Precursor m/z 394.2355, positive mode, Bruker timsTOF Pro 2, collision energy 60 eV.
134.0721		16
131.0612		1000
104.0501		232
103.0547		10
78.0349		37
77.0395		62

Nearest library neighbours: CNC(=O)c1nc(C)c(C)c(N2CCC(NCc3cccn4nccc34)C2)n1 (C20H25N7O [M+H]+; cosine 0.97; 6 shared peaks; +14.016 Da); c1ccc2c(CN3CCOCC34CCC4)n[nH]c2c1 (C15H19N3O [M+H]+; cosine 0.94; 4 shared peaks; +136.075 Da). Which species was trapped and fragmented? [M+H]+. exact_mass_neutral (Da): 393.2277. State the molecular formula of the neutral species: C21H27N7O. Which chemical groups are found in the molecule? amide, secondary amine, pyridine, pyrrolidine, pyrazole, pyrimidine. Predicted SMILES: Cc1nc(C(=O)N(C)C)nc(N2CCC(NCc3cccn4nccc34)C2)c1C.
